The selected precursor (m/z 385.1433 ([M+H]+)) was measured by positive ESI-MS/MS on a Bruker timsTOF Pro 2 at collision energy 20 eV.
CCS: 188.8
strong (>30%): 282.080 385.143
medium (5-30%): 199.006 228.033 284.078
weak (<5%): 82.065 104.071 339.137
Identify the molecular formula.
C17H24N2O6S
2D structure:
CCN(CC(=O)O)C1CCN(S(=O)(=O)c2ccc3c(c2)OCCO3)CC1
